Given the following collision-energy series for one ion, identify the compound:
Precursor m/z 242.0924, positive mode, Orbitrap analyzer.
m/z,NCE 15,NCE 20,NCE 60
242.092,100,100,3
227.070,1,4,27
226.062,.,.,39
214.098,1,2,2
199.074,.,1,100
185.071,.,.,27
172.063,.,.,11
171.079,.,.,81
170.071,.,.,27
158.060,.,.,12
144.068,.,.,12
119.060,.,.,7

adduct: [M+H]+
formula: C13H11N3O2
smiles: COc1ccc2c(c1)C(=Cc1cnc[nH]1)C(=O)N2
